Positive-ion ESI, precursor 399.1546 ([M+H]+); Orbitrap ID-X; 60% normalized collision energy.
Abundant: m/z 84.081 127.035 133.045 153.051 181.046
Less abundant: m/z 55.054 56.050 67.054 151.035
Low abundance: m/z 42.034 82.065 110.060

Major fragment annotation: 181.046 C10H7F2O+; 153.051 C9H7F2+; 133.045 C9H6F+; 127.035 C7H5F2+; 84.081 C5H10N+
m/z 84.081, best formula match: C5H10N+
Fragment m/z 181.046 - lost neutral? C9H18N2O2S
Diagnostic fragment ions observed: 84.081 = tetrahydropyridinium (piperidine type)
Which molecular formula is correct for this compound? C19H24F2N2O3S
RDBE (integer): 8
Propose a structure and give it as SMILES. O=C(C1CC1c1c(F)cccc1F)N1CCC(N2CCS(=O)(=O)CC2)CC1
